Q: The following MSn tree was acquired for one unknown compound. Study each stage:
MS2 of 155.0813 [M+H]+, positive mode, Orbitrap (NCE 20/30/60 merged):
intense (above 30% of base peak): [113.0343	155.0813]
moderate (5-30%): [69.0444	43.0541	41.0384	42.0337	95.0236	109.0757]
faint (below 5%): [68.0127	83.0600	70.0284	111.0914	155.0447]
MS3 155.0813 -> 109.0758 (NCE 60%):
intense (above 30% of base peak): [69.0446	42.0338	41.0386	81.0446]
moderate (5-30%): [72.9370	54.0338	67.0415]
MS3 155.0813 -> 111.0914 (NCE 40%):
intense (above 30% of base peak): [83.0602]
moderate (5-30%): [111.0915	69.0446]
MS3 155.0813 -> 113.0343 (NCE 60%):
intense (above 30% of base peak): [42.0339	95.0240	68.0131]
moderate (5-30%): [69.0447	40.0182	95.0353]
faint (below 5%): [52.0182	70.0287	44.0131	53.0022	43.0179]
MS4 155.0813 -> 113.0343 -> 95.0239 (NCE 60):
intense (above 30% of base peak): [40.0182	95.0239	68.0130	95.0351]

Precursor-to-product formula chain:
C7H11N2O2+ -(CH2O2)-> C6H9N2+
C7H11N2O2+ -(CO2)-> C6H11N2+
C7H11N2O2+ -(C3H6)-> C4H5N2O2+ -(H2O)-> C4H3N2O+
{"formula": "C7H10N2O2", "smiles": "CCCn1cc(C(=O)O)cn1"}
